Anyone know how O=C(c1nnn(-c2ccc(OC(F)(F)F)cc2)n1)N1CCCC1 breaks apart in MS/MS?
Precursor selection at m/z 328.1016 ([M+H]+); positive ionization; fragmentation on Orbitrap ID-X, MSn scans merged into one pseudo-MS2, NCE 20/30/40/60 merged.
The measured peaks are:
mass/charge: 55.0541,56.0130,68.9945,72.0806,98.0599,176.0318,229.0221,247.0326
Abund: 52,24,24,12,100,20,12,12
label: C4H7+,C2H2NO+,CF3+,C4H10N+,C5H8NO+,-,-,-
